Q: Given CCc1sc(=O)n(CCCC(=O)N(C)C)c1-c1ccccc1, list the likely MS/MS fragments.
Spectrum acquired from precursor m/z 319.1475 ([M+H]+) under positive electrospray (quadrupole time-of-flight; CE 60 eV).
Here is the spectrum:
moz = 72.0454; rel_int = 30; ann = C3H6NO+ / moz = 117.0670; rel_int = 31 / moz = 128.0625; rel_int = 100 / moz = 135.0269; rel_int = 25 / moz = 161.0422; rel_int = 43 / moz = 174.0379; rel_int = 23; ann = C10H8NS+ / moz = 175.0453; rel_int = 22; ann = C10H9NS+ / moz = 190.0691; rel_int = 55; ann = C11H12NS+
CCS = 174.9
